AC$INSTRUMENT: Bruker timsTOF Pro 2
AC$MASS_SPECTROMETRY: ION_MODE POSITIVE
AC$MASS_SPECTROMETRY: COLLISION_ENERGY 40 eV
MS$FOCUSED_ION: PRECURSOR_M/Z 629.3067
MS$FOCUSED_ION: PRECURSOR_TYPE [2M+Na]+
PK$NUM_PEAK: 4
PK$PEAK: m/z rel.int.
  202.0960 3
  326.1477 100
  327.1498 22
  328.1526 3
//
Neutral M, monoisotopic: 303.1583
What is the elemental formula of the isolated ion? C32H42N6NaO6+
Main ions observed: 326.1477 C16H21N3NaO3+
Deduce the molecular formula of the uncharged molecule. C16H21N3O3
Degrees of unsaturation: 8
Annotated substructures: carboxylic acid; amide; pyrazole
Translate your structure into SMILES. CC1CCCc2cc(C(=O)NC3CC(C(=O)O)C4CC34)nn21
